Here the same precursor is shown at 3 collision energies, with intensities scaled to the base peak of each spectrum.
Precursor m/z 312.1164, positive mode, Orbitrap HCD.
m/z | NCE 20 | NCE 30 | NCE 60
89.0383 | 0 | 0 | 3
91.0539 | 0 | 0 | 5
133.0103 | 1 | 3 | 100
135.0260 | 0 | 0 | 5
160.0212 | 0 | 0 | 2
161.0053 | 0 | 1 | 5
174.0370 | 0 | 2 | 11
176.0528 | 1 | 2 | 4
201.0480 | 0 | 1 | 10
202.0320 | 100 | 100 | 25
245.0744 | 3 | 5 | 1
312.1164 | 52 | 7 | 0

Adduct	[M+H]+
Fragments	202.0320 C11H8NOS+; 174.0370 C10H8NS+
Formula	C17H17N3OS
Smiles	c1cccn1CCNC(=O)c1sc(C)nc1-c1ccccc1
